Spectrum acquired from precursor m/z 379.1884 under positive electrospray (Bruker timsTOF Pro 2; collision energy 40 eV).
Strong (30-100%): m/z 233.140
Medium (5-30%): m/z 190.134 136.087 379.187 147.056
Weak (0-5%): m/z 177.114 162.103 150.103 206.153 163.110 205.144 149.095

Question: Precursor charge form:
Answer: [M+H]+
Question: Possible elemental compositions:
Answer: C17H28F6S (-1.2 ppm), C20H22N6O2 (+1.8 ppm), C12H26F4N6OS (-3.6 ppm), C20H24F6 (+7.7 ppm); 80 CHNOPSFCl formulas within 10 ppm
Question: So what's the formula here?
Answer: C20H22N6O2
Question: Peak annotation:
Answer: 233.140 C12H17N4O+, 190.134 C11H16N3+, 177.114 C9H13N4+, 147.056 C8H7N2O+, 136.087 C7H10N3+
Question: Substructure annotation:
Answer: amide, pyridine, piperidine, pyrimidine
Question: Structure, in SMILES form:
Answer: CCc1cc(N2CCC(NC(=O)c3cc(-c4cccnc4)on3)CC2)ncn1
